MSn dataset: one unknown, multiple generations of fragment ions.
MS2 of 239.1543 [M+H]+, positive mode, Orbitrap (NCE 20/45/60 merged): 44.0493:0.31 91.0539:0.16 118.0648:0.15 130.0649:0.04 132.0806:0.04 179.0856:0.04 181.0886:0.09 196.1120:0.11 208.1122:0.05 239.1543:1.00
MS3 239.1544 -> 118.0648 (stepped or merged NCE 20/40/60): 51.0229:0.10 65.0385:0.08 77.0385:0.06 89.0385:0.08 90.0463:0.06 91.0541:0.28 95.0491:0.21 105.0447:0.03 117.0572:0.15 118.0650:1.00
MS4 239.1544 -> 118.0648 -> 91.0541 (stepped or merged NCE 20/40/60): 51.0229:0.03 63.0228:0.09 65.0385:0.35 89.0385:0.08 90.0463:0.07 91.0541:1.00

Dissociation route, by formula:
C16H19N2+ -(C8H11N)-> C8H8N+ -(CHN)-> C7H7+
Elemental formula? C16H18N2
Which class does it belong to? 4-phenyltetrahydroisoquinolines
Tentative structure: CN1Cc2c(N)cccc2C(c2ccccc2)C1
State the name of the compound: Nomifensine
